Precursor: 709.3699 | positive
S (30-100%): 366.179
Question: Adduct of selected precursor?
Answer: [2M+Na]+
Question: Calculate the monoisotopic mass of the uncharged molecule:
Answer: 343.1896
Question: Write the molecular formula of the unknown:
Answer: C19H25N3O3
Question: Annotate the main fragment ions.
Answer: 366.179 C19H25N3NaO3+
Question: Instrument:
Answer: Bruker timsTOF Pro 2
Question: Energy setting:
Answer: 40 eV
Question: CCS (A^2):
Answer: 272.4
